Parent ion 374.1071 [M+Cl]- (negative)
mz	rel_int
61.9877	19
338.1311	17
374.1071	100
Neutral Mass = 339.1383
Candidate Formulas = C11H22FN5O4S (+0.1 ppm), C19H18FN3O2 (-1.8 ppm), C13H24Cl2FN5 (-4.7 ppm); 27 CHNOPSFCl formulas within 5 ppm
Formula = C19H18FN3O2
Precursor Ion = C19H18ClFN3O2-
Smiles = c1ccccc1C(CC(N)=O)NC(=O)c1cn(C)c2ccc(F)cc12
Instrument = Orbitrap ID-X
Collision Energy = NCE 15%
